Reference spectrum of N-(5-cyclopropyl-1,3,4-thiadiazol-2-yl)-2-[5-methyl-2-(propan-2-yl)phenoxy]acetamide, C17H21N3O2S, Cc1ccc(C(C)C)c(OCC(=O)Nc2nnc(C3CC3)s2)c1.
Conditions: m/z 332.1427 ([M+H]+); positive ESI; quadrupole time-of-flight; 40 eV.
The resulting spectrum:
Peak	m/z	intensity	Ion
1	68.050	4
2	75.002	4
3	82.053	4
4	85.011	4
5	86.018	3
6	95.061	6
7	99.014	8
8	100.022	6
9	105.070	9	C8H9+
10	116.004	5
11	121.065	9	C8H9O+
12	125.017	21	C5H5N2S+
13	133.102	5	C10H13+
14	135.081	4	C9H11O+
15	140.041	6
16	141.036	100
17	143.036	8	C9H5NO+
18	154.044	44	C6H8N3S+
19	163.112	6	C11H15O+
20	183.046	15
